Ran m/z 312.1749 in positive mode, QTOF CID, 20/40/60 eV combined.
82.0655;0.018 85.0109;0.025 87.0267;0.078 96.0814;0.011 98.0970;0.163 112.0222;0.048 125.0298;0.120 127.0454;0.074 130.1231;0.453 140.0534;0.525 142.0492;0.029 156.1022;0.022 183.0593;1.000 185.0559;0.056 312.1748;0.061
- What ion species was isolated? [M+H]+
- Formulas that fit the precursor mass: C15H25N3O2S (+2.8 ppm), C14H30ClNO2S (-3.1 ppm), C17H23F2NO2 (-6.6 ppm), C16H26NO3P (+8.3 ppm); 24 CHNOPSFCl formulas within 10 ppm
- So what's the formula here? C15H25N3O2S
- Peak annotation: 183.0593 C8H11N2OS+; 140.0534 C7H10NS+; 130.1231 C7H16NO+
- Connectivity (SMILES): CCc1cnc(CCNC(=O)N2CCC(C)C(OC)C2)s1
- Annotated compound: N-[2-(5-ethyl-1,3-thiazol-2-yl)ethyl]-3-methoxy-4-methylpiperidine-1-carboxamide
